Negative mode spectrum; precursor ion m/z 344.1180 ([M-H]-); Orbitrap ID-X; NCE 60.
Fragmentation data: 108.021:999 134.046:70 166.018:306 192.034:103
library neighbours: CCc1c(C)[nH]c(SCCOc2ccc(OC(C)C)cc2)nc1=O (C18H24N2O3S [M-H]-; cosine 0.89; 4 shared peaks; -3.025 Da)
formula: C16H19N5O2S
class: Imidazopyrimidines / Purines and purine derivatives
groups: thioether; benzene ring; imidazole; pyrimidine
smiles: CCCOc1ccc(OCCSc2nc3ncnc(N)c3[nH]2)cc1
